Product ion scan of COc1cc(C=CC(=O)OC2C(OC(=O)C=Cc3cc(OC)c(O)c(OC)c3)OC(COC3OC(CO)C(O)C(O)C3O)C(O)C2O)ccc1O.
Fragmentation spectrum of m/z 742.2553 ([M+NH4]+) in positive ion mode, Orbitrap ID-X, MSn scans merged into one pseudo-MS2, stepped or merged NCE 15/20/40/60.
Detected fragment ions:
peak_list:
  - [65.039, 0.11]
  - [76.031, 0.05]
  - [89.038, 0.15]
  - [91.054, 0.46]
  - [117.033, 0.12]
  - [119.049, 0.29]
  - [145.028, 0.64]
  - [147.044, 0.25]
  - [149.060, 0.05]
  - [175.039, 0.67]
  - [177.055, 0.69]
  - [207.065, 0.99]
  - [339.107, 1.00]
  - [357.118, 0.05]
  - [369.118, 0.32]
  - [387.129, 0.19]
